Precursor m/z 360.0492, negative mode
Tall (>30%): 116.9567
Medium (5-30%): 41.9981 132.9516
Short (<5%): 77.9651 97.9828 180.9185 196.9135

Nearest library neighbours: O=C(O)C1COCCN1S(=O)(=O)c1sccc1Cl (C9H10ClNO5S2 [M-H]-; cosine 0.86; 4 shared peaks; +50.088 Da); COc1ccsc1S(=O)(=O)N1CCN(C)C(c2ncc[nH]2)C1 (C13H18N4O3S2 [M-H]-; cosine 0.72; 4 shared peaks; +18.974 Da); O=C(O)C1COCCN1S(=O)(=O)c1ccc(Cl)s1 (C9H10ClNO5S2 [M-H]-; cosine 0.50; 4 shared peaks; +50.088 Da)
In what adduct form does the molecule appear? [M-H]-
Possible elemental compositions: C11H18F2NO6PS (+1.2 ppm), C11H16ClF3N3O3P (-1.4 ppm), C15H20ClNO3S2 (-2.3 ppm), C16H15N3O3S2 (+2.8 ppm); 63 CHNOPSFCl formulas within 5 ppm
Molecular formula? C15H20ClNO3S2
Please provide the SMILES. c1csc(S(=O)(=O)NC(=O)C2CCC3CCCCC3C2)c1Cl
Instrument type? Orbitrap ID-X
CE: NCE 60
